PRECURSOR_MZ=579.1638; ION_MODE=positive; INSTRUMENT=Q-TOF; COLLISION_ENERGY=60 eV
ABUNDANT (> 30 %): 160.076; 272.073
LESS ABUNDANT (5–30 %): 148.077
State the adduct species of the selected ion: [2M+H]+
Anyone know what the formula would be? C15H15NO3S
Putative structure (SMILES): Cc1cc(C)c(C(=O)O)cc1NC(=O)Cc1ccsc1
